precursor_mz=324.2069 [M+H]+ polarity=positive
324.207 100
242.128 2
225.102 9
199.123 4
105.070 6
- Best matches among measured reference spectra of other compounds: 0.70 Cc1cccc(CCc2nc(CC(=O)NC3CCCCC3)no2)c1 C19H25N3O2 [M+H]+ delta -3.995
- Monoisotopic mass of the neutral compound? 323.1998
- Which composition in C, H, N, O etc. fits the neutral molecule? C20H25N3O
- Structure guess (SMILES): O=C(Nc1cccc(CCc2ccccn2)c1)NC1CCCCC1
- Instrument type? Orbitrap ID-X
- Which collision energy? NCE 20
